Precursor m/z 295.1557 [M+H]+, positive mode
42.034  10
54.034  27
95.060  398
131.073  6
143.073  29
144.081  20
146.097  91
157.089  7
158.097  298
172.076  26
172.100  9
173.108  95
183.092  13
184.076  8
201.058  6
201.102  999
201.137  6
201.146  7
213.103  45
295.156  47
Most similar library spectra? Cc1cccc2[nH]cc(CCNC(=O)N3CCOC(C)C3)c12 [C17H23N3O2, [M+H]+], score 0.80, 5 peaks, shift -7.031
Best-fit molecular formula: C17H18N4O
Exercise: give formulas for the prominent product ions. 201.102 C12H13N2O+; 173.108 C11H13N2+; 158.097 C11H12N+; 146.097 C10H12N+; 95.060 C5H7N2+
Based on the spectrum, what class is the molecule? N-alkylindoles
Can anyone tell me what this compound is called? alosetron
Compound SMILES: c1nc(CN2CCc3c(c4ccccc4n3C)C2=O)c(C)[nH]1
MS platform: Orbitrap ID-X
Collision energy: stepped or merged NCE 20/30/60
